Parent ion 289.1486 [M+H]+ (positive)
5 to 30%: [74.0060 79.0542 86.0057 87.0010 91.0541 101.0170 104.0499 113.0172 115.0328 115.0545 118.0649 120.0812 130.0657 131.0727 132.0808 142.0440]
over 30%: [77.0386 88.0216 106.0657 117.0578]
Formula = C15H20N4S
Diagnostic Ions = 77.0386 = phenyl
Smiles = N1(c2ccccc2)CCCN(c2nc(CC)ns2)CC1
Instrument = Bruker timsTOF Pro 2
Collision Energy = 60 eV
Ccs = 159.0
